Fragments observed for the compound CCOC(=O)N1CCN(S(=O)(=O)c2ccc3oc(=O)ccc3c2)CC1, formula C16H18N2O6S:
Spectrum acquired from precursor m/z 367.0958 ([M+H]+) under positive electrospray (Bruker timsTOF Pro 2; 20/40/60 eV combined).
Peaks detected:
MZ = [85.076, 89.039, 112.063, 117.035, 133.029, 145.029, 161.024, 173.033, 208.991, 295.078, 321.055, 322.052, 323.050, 323.055, 367.096]
intensity = [44, 323, 25, 373, 37, 377, 205, 257, 396, 47, 999, 35, 37, 29, 57]
label = ["C4H9N2+", "", "C5H8N2O+", "C8H5O+", "", "C9H5O2+", "", "", "C9H5O4S+", "", "C14H13N2O5S+", "", "", "", "C16H19N2O6S+"]
CCS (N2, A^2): 180.7
